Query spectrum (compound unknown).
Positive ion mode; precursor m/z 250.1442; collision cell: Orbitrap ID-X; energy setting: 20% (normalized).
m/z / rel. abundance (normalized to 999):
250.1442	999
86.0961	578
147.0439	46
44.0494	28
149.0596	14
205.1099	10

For [M+H]+ the neutral molecule weighs 250.1442 - 1.0073 = 249.1369.
Even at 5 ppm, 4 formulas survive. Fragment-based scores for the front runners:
C7H19N7OS -1.0 ppm, 91%
C14H19NO3 +1.7 ppm, 100%
C12H21F2NS +2.6 ppm, 90%
C11H20FNO4 -2.9 ppm, 91%
The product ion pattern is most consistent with C14H19NO3 (mass error +1.7 ppm, RDBE 6).
Which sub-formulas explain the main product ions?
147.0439 C9H7O2+, loss of C5H13NO
86.0961 C5H12N+, loss of C9H8O3
Likely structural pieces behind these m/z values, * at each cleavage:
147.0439 *C1COc2ccc(O)cc2C1*
86.0961 *CCN(*)CCC
How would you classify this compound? Benzopyrans / 1-benzopyrans
Pretty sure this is (4aR,10bR)-rel-4-Propyl-2,3,4,4a,5,10b-hexahydrochromeno[4,3-b][1,4]oxazin-9-ol, C14H19NO3, SMILES O1CC2C(OCCN2CCC)c2cc(O)ccc21.
